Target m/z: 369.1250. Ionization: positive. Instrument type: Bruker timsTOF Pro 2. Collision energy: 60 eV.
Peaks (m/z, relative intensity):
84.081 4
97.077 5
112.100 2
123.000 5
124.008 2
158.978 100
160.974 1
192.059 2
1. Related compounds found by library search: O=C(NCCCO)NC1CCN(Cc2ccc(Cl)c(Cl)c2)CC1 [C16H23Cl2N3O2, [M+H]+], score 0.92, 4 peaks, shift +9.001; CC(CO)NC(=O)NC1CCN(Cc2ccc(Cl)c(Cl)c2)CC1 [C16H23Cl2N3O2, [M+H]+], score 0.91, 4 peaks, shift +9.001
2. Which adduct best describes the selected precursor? [M+H]+
3. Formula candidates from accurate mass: C17H22Cl2N4O (+1.8 ppm), C18H19F3N2OS (+1.9 ppm), C12H21FN4O6S (+3.1 ppm); 123 CHNOPSFCl formulas within 10 ppm
4. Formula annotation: C17H22Cl2N4O
5. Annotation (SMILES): CCc1noc(C(C)N2CCN(Cc3ccc(Cl)c(Cl)c3)CC2)n1
